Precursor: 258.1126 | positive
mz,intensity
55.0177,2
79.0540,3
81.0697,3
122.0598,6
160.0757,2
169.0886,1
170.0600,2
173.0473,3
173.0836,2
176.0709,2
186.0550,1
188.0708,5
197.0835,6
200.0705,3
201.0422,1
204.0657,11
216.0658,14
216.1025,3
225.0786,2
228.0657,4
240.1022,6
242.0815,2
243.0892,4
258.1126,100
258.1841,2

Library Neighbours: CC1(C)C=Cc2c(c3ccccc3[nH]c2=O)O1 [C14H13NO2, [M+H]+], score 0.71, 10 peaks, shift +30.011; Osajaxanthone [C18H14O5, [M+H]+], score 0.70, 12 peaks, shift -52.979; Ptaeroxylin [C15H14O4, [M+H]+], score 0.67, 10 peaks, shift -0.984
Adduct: [M+H]+
Neutral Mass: 257.1052
Candidate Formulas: C15H15NO3 (+0.5 ppm), C7H17ClFN5O2 (-0.6 ppm), C13H17F2NS (+1.3 ppm), C10H18F3NOS (-3.1 ppm), C9H16N5O2P (+4.5 ppm); 12 CHNOPSFCl formulas within 5 ppm
Formula: C15H15NO3
Precursor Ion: C15H16NO3+
Class: Quinolones and derivatives
Groups: methoxy; benzene ring; pyridine
Name: Haplamine
Smiles: COc1ccc2[nH]c(=O)c3c(c2c1)OC(C)(C)C=C3
Main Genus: Haplophyllum
Instrument: Orbitrap ID-X
Collision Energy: NCE 20/45/60 merged
